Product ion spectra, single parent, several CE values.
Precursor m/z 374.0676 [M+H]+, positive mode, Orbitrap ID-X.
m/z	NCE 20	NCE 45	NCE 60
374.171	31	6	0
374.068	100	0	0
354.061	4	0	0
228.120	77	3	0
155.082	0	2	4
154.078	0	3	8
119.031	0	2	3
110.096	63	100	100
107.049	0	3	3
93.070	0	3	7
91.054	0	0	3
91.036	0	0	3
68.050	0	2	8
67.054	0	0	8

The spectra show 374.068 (C15H19BrF2N3O+) as the strongest signal at low energy, with 110.096 (C7H12N+) taking its place at high energy.
Q: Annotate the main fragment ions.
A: 228.120 C12H16F2NO+; 110.096 C7H12N+
Q: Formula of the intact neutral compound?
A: C15H18BrF2N3O
Q: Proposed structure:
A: O=C(C1CC(F)(F)C1)N1C2CCC1CC(n1cc(Br)cn1)C2
